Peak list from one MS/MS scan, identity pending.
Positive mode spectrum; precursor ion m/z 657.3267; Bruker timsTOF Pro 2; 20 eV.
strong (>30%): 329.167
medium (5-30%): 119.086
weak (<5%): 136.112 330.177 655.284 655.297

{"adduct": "[2M+H]+", "formula": "C19H21FN2O2", "smiles": "CCc1ccc(CNC(=O)CNC(=O)Cc2cccc(F)c2)cc1"}
